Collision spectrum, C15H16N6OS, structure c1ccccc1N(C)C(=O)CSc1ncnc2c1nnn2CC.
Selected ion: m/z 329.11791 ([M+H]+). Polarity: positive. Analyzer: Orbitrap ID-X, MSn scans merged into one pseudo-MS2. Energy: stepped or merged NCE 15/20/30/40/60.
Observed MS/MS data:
44.97934	5
67.02899	6
83.99017	10
94.03989	11
95.99015	7
111.00105	16
138.01195	32
138.99594	21
166.00693	36
194.04946	9
222.04448	100
329.11658	9
